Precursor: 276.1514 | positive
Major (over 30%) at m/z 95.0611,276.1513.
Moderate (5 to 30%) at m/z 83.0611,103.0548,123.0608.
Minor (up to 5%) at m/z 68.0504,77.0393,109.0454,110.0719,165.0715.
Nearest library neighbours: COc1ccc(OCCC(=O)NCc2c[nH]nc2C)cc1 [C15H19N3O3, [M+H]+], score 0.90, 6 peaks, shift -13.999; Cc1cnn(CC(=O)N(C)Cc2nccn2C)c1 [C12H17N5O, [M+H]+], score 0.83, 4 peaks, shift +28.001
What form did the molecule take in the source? [M+H]+
Determine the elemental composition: C15H18FN3O
Top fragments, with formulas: 123.0608 C8H8F+, 83.0611 C4H7N2+
Proposed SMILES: CC(CC(=O)NCc1ccnn1C)c1ccc(F)cc1
State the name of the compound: 3-(4-fluorophenyl)-N-[(1-methyl-1H-pyrazol-5-yl)methyl]butanamide
Which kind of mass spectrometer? Bruker timsTOF Pro 2
Which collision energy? 20/40/60 eV combined
CCS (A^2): 160.2
